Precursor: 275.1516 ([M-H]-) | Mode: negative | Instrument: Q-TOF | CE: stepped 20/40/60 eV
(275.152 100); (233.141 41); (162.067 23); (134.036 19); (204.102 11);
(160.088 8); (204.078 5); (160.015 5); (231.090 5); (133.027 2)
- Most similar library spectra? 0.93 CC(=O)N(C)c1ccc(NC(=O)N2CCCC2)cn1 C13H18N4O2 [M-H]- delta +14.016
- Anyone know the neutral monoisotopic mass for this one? 276.1586
- Which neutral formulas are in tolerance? C14H20N4O2 (+0.9 ppm), C14H28OS2 (+2.6 ppm), C11H21FN4O3 (-3.2 ppm), C9H21ClN8 (+4.0 ppm); 9 CHNOPSFCl formulas within 10 ppm
- Neutral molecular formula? C14H20N4O2
- Annotate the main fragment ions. 233.141 C12H17N4O-; 231.090 C11H11N4O2-; 204.078 C10H10N3O2-; 162.067 C8H8N3O-; 160.088 C9H10N3-; 134.036 C6H4N3O-
- Which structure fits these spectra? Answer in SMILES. CCN(C(C)=O)c1ccc(NC(=O)N2CCCC2)cn1
